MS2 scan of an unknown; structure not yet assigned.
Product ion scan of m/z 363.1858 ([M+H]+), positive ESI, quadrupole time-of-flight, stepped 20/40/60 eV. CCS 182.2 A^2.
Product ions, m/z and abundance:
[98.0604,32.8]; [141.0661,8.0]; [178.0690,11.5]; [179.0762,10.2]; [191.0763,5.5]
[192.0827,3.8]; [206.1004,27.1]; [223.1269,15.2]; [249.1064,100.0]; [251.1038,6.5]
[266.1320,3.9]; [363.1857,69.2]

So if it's [M+H]+, the molecule itself is 363.1858 - 1.0073 = 362.1785 Da.
Formula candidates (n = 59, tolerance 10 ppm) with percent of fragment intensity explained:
C9H28FN8O2PS +2.1 ppm, 96%
C18H26N4O2S +2.4 ppm, 95%
C13H27ClN8S +4.8 ppm, 77%
C11H23FN10OS +6.7 ppm, 94%
Tied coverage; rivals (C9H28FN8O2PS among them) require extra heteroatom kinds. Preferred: C18H26N4O2S, +2.4 ppm, RDBE 8.
Assigned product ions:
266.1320 C13H20N3OS+, loss of C5H7NO
249.1064 C13H17N2OS+, loss of C5H10N2O
223.1269 C12H19N2S+, loss of C6H8N2O2
206.1004 C12H16NS+, loss of C6H11N3O2
191.0763 C11H13NS+, loss of C7H14N3O2
179.0762 C10H13NS+, loss of C8H14N3O2
178.0690 C10H12NS+, loss of C8H15N3O2
141.0661 C6H9N2O2+, loss of C12H18N2S
98.0604 C5H8NO+, loss of C13H19N3OS
Our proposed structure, CN1CC(NC(=O)N2CCC(c3nc4c(s3)CCCC4)CC2)CC1=O, matches the formula C18H26N4O2S.
